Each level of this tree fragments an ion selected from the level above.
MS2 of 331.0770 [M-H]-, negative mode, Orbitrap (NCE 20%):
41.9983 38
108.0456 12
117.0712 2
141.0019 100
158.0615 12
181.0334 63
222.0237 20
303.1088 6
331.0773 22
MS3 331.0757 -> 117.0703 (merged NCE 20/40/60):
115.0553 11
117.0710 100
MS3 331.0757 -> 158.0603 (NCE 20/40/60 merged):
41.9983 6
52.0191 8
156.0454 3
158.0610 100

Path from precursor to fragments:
C16H15N2O4S- -(C7H6N2O4S)-> C9H9-
C16H15N2O4S- -(C6H7NO3S)-> C10H8NO-
Formula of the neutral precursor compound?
C16H16N2O4S
Inferred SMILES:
O=C(NOCc1cccnc1)C1CCS(=O)(=O)c2ccccc21
